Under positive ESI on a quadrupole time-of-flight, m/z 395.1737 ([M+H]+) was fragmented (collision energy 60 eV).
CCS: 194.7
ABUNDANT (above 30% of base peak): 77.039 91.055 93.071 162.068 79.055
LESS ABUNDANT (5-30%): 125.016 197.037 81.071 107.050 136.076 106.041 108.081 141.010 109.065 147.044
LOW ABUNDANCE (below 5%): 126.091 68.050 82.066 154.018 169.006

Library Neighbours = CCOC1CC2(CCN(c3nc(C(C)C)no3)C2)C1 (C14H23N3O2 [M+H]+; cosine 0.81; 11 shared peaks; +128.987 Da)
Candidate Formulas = C20H27ClN2O4 (+1.2 ppm), C17H29F2N2O2PS (+2.2 ppm), C14H28F2O10 (+3.5 ppm), C18H31FO4S2 (+4.2 ppm), C13H24ClFN8O3 (+5.2 ppm); 115 CHNOPSFCl formulas within 10 ppm
Formula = C20H27ClN2O4
Fragments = 125.016 C7H6Cl+; 93.071 C7H9+; 91.055 C7H7+; 79.055 C6H7+; 77.039 C6H5+
Smiles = CCOC1CC2(CCN(C(=O)NCCc3cc(Cl)c4c(c3)OCCO4)C2)C1
